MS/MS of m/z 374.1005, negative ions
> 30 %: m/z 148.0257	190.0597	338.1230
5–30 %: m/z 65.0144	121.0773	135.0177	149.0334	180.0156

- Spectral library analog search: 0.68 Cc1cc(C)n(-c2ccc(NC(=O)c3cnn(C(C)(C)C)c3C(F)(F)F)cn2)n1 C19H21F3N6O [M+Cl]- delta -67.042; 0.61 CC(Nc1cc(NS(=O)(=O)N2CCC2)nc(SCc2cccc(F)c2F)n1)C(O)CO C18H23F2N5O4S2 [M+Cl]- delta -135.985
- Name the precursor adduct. [M+Cl]-
- Monoisotopic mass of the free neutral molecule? 339.1307
- State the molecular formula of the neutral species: C15H16F3N5O
- Equivalents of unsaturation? 9
- Predicted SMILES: Cc1cc(NC(=O)N2CCn3nc(C(F)(F)F)cc3C2)cc(C)n1
- Instrument: Orbitrap ID-X
- CE: NCE 15/20/60 merged
